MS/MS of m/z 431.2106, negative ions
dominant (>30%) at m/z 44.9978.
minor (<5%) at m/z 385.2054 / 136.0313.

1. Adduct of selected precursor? [M+HCOO]-
2. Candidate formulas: C14H27FN10S (-0.2 ppm), C21H27FN4O2 (+1.5 ppm), C21H35FOS2 (+2.7 ppm), C20H31FO6 (+5.0 ppm); 34 CHNOPSFCl formulas within 5 ppm
3. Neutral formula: C21H27FN4O2
4. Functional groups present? amide; nitrile; pyridine; piperidine; aryl fluoride
5. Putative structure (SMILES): N#Cc1cnc(N2CCC(C3(NC(=O)CCC4CCCO4)CC3)CC2)c(F)c1
6. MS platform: Orbitrap ID-X, MSn scans merged into one pseudo-MS2
7. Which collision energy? merged NCE 15/20/40/60
